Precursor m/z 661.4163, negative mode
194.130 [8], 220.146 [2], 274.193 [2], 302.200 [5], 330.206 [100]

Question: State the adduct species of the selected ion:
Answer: [2M-H]-
Question: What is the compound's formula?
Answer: C16H25N7O
Question: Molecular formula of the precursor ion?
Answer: C32H49N14O2-
Question: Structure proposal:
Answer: N1(c2cc(COC)nc(C(C)(C)C)n2)CCC(Cc2nnn[nH]2)C1
Question: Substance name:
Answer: 2-tert-butyl-4-(methoxymethyl)-6-{3-[(1H-1,2,3,4-tetrazol-5-yl)methyl]pyrrolidin-1-yl}pyrimidine
Question: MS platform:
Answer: Bruker timsTOF Pro 2
Question: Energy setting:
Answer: 60 eV
Question: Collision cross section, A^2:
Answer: 260.9
